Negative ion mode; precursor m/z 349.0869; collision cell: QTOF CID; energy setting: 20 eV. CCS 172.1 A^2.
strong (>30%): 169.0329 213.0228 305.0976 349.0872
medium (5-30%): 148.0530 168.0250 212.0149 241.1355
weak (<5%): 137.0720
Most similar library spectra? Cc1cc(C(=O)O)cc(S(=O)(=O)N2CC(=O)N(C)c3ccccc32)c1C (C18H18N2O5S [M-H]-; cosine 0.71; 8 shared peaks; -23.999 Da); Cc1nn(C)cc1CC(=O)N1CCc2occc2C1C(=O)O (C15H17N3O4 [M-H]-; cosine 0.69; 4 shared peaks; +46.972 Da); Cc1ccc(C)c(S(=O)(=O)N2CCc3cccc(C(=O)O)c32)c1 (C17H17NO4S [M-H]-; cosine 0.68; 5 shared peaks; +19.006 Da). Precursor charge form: [M-H]-. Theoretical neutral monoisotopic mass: 350.0936. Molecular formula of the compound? C16H18N2O5S. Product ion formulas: 305.0976 C15H17N2O3S-, 213.0228 C9H9O4S-, 169.0329 C8H9O2S-, 168.0250 C8H8O2S-, 148.0530 C9H8O2-. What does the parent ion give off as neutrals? CO2 (carbon dioxide) to 305.0976. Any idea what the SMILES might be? Cc1cc(S(=O)(=O)Nc2c(C)ccn(C)c2=O)cc(C(=O)O)c1C.
